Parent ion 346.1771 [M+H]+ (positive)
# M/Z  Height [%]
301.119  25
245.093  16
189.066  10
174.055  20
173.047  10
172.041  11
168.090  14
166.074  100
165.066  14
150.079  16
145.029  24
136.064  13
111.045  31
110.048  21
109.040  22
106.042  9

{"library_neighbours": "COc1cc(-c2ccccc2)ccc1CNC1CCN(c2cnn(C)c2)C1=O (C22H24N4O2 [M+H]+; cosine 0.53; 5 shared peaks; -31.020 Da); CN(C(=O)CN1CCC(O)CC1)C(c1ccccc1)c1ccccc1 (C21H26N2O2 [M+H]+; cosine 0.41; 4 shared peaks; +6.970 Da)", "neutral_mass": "345.1689", "candidate_formulas": "C18H23N3O4 (+2.8 ppm), C10H27N5O6S (+4.7 ppm), C13H24ClN7O2 (+5.3 ppm); 48 CHNOPSFCl formulas within 10 ppm", "formula": "C18H23N3O4", "fragments": "301.119 C16H17N2O4+; 166.074 C8H10N2O2+; 145.029 C9H5O2+; 110.048 C5H6N2O+; 109.040 C5H5N2O+", "neutral_losses": "C2H7N (dimethylamine or ethylamine) to 301.119", "smiles": "Cc1ccc(C(=O)N(C)C)cc1OCc1nnc(C2CCCOC2)o1", "instrument": "Bruker timsTOF Pro 2", "collision_energy": "40 eV", "ccs": "176.4"}
